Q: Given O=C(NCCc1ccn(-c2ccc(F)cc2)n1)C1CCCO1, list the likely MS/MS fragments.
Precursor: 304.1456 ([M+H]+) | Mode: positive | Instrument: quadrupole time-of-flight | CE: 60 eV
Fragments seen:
71.050 36
75.024 7
83.030 10
95.030 39
109.045 100
115.055 12
122.041 26
134.040 7
135.049 19
135.061 9
136.056 23
137.052 19
142.066 7
145.046 7
146.040 15
148.056 25
161.064 16
162.073 17
174.059 10
189.083 57
Collision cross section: 170.2
